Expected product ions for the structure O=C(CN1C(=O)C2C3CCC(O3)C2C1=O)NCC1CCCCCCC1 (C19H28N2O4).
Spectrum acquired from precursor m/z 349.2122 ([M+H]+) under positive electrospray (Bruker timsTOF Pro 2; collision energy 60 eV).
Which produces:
mass:79.054 | rel:176 | ion:C6H7+
mass:95.050 | rel:1000 | ion:C6H7O+
mass:106.066 | rel:172 | ion:C7H8N+
mass:108.045 | rel:334 | ion:C6H6NO+
mass:123.045 | rel:905 | ion:C7H7O2+
mass:134.060 | rel:181 | ion:C8H8NO+
mass:152.071 | rel:289 | ion:C8H10NO2+
mass:180.066 | rel:438 | ion:C9H10NO3+
